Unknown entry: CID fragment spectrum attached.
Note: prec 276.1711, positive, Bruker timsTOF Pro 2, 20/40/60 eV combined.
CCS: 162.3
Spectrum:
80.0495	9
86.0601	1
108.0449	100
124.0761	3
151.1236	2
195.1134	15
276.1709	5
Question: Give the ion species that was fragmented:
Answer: [M+H]+
Question: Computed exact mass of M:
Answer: 275.1634
Question: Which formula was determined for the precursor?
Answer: C15H22N3O2+
Question: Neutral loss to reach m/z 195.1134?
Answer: C5H7N
Question: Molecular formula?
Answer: C15H21N3O2
Question: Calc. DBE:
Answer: 7
Question: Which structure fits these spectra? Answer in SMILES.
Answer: C1(N2CCCC2=O)CCN(C(=O)c2cccn2C)CC1
